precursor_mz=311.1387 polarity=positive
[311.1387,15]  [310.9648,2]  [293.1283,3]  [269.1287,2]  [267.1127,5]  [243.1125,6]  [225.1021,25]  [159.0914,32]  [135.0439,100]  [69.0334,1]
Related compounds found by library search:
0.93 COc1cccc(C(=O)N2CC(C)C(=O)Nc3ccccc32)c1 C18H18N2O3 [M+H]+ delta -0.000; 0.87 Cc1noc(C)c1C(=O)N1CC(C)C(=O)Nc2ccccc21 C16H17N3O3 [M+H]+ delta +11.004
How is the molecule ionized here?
[M+H]+
Theoretical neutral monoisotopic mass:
310.1317
Possible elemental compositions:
C18H18N2O3 (-1.0 ppm), C10H22N4O5S (+1.1 ppm), C13H19ClN6O (+1.7 ppm); 21 CHNOPSFCl formulas within 5 ppm
Deduce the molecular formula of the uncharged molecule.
C18H18N2O3
Product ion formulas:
267.1127 C16H15N2O2+; 243.1125 C14H15N2O2+; 225.1021 C14H13N2O+; 159.0914 C10H11N2+; 135.0439 C8H7O2+
Which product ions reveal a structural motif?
135.0439 = methylenedioxybenzyl or methoxybenzoyl
Ring/double-bond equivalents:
11
SMILES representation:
c1(OC)cccc(C(=O)N2c3ccccc3NC(=O)CC2C)c1
MS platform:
Orbitrap ID-X
CE:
15% (normalized)
